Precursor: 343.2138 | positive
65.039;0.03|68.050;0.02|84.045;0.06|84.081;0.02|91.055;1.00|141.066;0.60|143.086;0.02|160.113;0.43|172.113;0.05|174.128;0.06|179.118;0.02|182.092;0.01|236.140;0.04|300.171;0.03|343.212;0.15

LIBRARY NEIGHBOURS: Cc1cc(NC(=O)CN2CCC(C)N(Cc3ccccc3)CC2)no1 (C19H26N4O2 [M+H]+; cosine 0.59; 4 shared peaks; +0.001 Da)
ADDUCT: [M+H]+
NEUTRAL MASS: 342.2056
CANDIDATE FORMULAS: C13H32Cl2N6 (-0.1 ppm), C19H26N4O2 (+2.8 ppm), C14H27ClN8 (+5.3 ppm), C14H24F2N8 (-7.8 ppm); 33 CHNOPSFCl formulas within 10 ppm
FORMULA: C19H26N4O2
FRAGMENTS: 300.171 C17H22N3O2+, 236.140 C12H18N3O2+, 174.128 C12H16N+, 172.113 C12H14N+, 160.113 C11H14N+, 141.066 C6H9N2O2+, 91.055 C7H7+
RDBE: 9
SMILES: CN(CC1CCN(Cc2ccccc2)C1)c1cc(=O)n(C)c(=O)n1C
INSTRUMENT: Bruker timsTOF Pro 2
COLLISION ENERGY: stepped 20/40/60 eV
CCS: 175.9
